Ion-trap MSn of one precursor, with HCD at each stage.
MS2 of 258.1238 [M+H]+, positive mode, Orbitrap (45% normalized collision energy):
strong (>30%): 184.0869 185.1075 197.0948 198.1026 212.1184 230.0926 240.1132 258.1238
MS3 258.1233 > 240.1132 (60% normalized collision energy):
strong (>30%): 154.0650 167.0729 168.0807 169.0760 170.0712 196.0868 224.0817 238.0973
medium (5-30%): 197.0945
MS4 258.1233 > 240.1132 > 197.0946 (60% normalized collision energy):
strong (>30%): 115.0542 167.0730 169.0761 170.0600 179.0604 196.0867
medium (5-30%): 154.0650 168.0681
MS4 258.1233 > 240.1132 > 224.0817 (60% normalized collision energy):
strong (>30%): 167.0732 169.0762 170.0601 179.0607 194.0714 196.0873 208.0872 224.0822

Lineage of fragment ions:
C14H16N3O2+ -(H2O)-> C14H14N3O+ -(C2H3O)-> C12H11N3+
C14H16N3O2+ -(H2O)-> C14H14N3O+ -(CH4)-> C13H10N3O+
Formula: C14H15N3O2
Smiles: C1(c2nn(C)c3nc(C4CC4)cc(C(=O)O)c23)CC1
